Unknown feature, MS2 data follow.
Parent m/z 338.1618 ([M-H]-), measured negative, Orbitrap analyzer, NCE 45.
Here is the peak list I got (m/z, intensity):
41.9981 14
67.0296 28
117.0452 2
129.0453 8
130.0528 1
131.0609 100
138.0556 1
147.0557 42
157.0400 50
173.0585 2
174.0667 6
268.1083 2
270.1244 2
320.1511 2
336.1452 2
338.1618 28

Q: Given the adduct [M-H]-, what is the neutral mass? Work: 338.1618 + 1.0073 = 339.1691 Da.
At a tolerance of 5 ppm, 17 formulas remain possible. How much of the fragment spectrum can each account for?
C13H22ClN9 +1.2 ppm, 92%
C18H21N5O2 -1.3 ppm, 100%
C12H27Cl2N7 -4.2 ppm, 51%
C15H22FN5O3 -4.7 ppm, 98%
C18H21N5O2 is favoured by the fragmentation data (-1.3 ppm; RDBE 11).
MS2 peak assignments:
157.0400 C9H5N2O-, loss of C9H15N3O
147.0557 C8H7N2O-, loss of C10H13N3O
131.0609 C8H7N2-, loss of C10H13N3O2
67.0296 C3H3N2-, loss of C15H17N3O2
41.9981 CNO-, loss of C17H20N4O; cyanate
Annotation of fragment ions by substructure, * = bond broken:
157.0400 *C(=O)Cc1c[nH]c2cccnc12
131.0609 *Cc1c[nH]c2cccnc12
67.0296 *n1cccn1
We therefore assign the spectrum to O=C(Cc1c[nH]c2cccnc12)NC1CC(Cn2cccn2)CC1O, a compound of formula C18H21N5O2.
